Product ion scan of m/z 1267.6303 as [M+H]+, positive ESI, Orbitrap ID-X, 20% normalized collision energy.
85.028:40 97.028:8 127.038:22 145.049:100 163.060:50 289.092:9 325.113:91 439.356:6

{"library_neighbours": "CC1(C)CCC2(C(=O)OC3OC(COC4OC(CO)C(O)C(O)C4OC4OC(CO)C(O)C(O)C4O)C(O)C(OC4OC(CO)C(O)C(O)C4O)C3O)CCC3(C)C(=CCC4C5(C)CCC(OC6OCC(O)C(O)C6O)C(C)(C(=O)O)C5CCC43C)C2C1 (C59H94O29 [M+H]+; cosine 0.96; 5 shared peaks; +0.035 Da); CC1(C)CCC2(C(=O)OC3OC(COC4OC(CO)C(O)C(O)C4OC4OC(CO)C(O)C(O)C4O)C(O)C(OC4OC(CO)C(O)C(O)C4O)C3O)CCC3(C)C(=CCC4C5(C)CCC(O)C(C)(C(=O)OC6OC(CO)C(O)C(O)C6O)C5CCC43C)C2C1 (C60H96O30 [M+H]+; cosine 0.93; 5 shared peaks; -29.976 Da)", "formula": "C60H98O28", "precursor_ion": "C60H99O28+", "fragments": "325.113 C12H21O10+, 163.060 C6H11O5+, 145.049 C6H9O4+, 127.038 C6H7O3+, 85.028 C4H5O2+", "groups": "ester; alcohol; glycoside", "smiles": "CC1(C)CCC2(C(=O)OC3OC(CO)C(O)C(O)C3O)CCC3(C)C(=CCC4C5(C)CCC(OC6OC(CO)C(O)C(OC7OC(CO)C(O)C(OC8OC(CO)C(O)C(O)C8O)C7O)C6OC6OC(CO)C(O)C(O)C6O)C(C)(C)C5CCC43C)C2C1", "name": "Congmunoside X", "main_genus": "Aralia"}
